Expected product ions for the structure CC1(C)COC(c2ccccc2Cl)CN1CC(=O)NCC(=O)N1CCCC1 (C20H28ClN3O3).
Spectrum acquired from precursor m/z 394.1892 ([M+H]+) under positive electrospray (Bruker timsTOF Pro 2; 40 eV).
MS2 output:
strong (>30%): 166.0424 [C9H9ClN+] 238.1003 [C13H17ClNO+]
medium (5-30%): 72.0820 [C4H10N+] 129.1029 [C6H13N2O+] 130.0659 [C9H8N+] 131.0733 [C9H9N+] 139.0318 [C8H8Cl+] 168.0585 [C9H11ClN+] 194.0371 [C10H9ClNO+] 223.0640 [C11H12ClN2O+] 265.1113 [C14H18ClN2O+]
weak (<5%): 103.0552 [C8H7+] 138.0235 [C8H7Cl+] 155.0826 [C7H11N2O2+] 169.0977 [C8H13N2O2+] 195.0693 [C10H12ClN2+] 295.1218 [C15H20ClN2O2+]
Ion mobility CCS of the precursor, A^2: 197.8
